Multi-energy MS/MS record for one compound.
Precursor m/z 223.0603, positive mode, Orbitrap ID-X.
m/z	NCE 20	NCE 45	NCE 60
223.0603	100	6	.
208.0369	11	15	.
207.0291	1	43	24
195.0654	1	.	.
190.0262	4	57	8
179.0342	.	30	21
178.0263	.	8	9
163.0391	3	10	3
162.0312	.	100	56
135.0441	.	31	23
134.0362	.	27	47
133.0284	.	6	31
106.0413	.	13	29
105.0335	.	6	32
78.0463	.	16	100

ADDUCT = [M+H]+
FRAGMENTS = 208.0369 C10H8O5+; 207.0291 C10H7O5+; 190.0262 C10H6O4+; 179.0342 C9H7O4+; 162.0312 C9H6O3+; 135.0441 C8H7O2+; 134.0362 C8H6O2+; 133.0284 C8H5O2+
FORMULA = C11H10O5
SMILES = COc1cc2ccc(=O)oc2c(OC)c1O
NAME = Isofraxidin
REPORTED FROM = Eleutherococcus senticosus, Artemisia minor, Artemisia annua, Toona ciliata and others
